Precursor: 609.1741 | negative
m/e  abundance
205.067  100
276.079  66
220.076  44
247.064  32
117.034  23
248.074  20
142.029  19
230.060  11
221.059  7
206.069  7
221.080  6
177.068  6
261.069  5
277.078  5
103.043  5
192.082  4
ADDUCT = [2M-H]-
FORMULA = C16H11N5O2
FRAGMENTS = 220.076 C15H10NO-; 192.082 C14H10N-; 142.029 C9H4NO-; 117.034 C8H5O-; 103.043 C7H5N-
SMILES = O=C(Nc1cccc(-c2nn[nH]n2)c1)c1cc2ccccc2o1
NAME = N-[3-(1H-1,2,3,4-tetrazol-5-yl)phenyl]-1-benzofuran-2-carboxamide
INSTRUMENT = Bruker timsTOF Pro 2
COLLISION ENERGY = 60 eV
CCS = 248.7
